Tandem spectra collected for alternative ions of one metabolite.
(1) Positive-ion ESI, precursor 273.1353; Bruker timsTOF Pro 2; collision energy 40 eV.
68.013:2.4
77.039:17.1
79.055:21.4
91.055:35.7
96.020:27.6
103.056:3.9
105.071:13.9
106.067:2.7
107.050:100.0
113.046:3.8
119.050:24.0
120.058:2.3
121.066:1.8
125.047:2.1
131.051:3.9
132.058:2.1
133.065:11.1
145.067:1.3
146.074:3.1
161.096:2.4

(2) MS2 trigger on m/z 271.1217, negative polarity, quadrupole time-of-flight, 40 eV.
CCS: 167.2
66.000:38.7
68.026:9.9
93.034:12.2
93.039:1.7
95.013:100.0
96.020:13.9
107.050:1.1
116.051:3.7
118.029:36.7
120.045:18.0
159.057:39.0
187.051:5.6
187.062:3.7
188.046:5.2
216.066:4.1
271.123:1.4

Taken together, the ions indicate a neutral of 272.1280 from 273.1353 as [M+H]+, 272.1290 from 271.1217 as [M-H]-.
FORMULA: C14H16N4O2
FRAGMENTS: from the [M-H]- precursor, 120.045 C7H6NO-; 118.029 C7H4NO-; 96.020 C3H2N3O-; 93.034 C6H5O-; 68.026 C2H2N3-
SMILES: O=C(NCc1ccccc1OCC1CC1)c1c[nH]nn1
